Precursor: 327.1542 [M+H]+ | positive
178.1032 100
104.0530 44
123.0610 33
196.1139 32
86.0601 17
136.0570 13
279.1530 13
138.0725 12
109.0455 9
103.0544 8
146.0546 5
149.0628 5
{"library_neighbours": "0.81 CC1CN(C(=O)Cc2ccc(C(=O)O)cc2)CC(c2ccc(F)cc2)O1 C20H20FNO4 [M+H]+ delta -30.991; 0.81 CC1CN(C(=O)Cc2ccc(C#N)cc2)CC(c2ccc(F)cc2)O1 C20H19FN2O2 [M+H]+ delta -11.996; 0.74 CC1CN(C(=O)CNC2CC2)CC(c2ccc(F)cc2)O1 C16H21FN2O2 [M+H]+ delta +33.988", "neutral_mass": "326.1464", "formula": "C16H23FN2O2S", "fragments": "196.1139 C11H15FNO+; 178.1032 C11H13FN+; 123.0610 C8H8F+; 104.0530 C4H10NS+; 86.0601 C4H8NO+", "rdbe": "6", "smiles": "CSCCC(N)C(=O)N1CC(C)OC(c2ccc(F)cc2)C1", "name": "(2S)-2-amino-1-[2-(4-fluorophenyl)-6-methylmorpholin-4-yl]-4-(methylsulfanyl)butan-1-one", "instrument": "Bruker timsTOF Pro 2", "collision_energy": "40 eV", "ccs": "177.2"}
